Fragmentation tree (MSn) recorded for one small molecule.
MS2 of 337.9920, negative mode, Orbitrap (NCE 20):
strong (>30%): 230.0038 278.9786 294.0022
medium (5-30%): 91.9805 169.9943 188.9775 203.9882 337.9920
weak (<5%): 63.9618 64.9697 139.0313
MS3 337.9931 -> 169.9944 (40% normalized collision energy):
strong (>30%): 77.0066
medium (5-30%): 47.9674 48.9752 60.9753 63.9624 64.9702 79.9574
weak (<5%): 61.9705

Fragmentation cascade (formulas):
C11H13ClNO5S2- -(C8H5ClO2)-> C3H8NO3S2-
1. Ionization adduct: [M-H]-
2. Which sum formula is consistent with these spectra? C11H14ClNO5S2
3. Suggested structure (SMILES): OC(=O)c1cc(Cl)cc(S(=O)(=O)NCC[S+](C)[O-])c1C
